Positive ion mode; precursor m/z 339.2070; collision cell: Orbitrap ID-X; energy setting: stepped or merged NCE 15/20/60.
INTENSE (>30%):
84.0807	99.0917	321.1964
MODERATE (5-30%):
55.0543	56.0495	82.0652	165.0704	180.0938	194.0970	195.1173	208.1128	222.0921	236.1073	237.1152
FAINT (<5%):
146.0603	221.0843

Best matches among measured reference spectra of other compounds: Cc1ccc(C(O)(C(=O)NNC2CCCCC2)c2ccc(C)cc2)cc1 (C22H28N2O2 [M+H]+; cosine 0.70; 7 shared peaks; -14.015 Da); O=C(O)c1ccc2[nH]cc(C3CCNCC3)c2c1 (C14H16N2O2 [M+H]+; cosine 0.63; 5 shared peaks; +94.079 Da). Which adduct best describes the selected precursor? [M+H]+. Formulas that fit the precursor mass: C13H28ClFN6O (0.0 ppm), C21H26N2O2 (+0.9 ppm), C14H26N8S (-1.2 ppm), C16H27ClN6 (+3.4 ppm), C19H31O3P (-4.0 ppm); 15 CHNOPSFCl formulas within 5 ppm. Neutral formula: C21H26N2O2. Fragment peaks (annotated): 321.1964 C21H25N2O+; 194.0970 C14H12N+; 180.0938 C14H12+; 99.0917 C5H11N2+; 84.0807 C5H10N+. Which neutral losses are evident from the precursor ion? H2O (water) to 321.1964. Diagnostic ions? 84.0807 = tetrahydropyridinium (piperidine type). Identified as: 2-hydroxy-2,2-bis(3-methylphenyl)-N-(1-piperidinyl)acetamide. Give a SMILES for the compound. Cc1cccc(C(O)(C(=O)NN2CCCCC2)c2cccc(C)c2)c1.
